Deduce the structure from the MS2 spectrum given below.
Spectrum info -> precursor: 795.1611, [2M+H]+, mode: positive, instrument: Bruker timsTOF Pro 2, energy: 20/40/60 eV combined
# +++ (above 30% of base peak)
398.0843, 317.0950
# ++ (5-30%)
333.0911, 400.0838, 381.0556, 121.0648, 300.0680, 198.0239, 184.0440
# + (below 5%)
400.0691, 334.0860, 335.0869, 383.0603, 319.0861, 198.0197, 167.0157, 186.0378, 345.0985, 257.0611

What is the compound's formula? C16H19N3O5S2. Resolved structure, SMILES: Cc1cc(CNC(=O)c2ccc(S(N)(=O)=O)c(C)c2)ccc1S(N)(=O)=O. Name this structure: 3-methyl-N-[(3-methyl-4-sulfamoylphenyl)methyl]-4-sulfamoylbenzamide.
